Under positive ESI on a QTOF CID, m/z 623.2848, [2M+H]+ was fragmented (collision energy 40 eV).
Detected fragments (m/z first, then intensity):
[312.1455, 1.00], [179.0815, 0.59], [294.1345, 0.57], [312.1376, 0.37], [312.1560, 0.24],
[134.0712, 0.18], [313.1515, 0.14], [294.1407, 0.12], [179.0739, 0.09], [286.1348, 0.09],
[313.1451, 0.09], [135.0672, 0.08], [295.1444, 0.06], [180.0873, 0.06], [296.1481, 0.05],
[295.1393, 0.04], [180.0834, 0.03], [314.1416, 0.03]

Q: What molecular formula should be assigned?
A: C16H17N5O2
Q: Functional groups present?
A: amide, benzene ring, pyrazole
Q: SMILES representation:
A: O=c1[nH]nc(CC)c(CC)c1C(=O)Nc1ccc2[nH]ncc2c1
